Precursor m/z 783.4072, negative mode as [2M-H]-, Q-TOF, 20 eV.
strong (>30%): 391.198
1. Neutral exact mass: 392.2060
2. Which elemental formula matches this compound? C19H28N4O5
3. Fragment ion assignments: 391.198 C19H27N4O5-
